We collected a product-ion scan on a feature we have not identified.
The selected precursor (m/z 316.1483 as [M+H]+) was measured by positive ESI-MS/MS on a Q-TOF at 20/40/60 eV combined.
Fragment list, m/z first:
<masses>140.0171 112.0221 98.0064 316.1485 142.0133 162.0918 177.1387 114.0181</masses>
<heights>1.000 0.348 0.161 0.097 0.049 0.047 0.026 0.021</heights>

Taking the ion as [M+H]+, the neutral mass is 316.1483 - 1.0073 = 315.1410 Da.
Mass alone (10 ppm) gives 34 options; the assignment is C17H21N3OS, error +1.6 ppm, RDBE 9.
So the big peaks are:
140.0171 C6H6NOS+, loss of C11H16N2
112.0221 C5H6NS+, loss of C12H16N2O
98.0064 C4H4NS+, loss of C13H18N2O
Candidate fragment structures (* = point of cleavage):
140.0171 *C(=O)CCc1nccs1
112.0221 *CCc1nccs1
98.0064 *Cc1nccs1
The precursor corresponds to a C17H21N3OS species with structure Cc1cccc(N2CCN(C(=O)CCc3nccs3)CC2)c1.
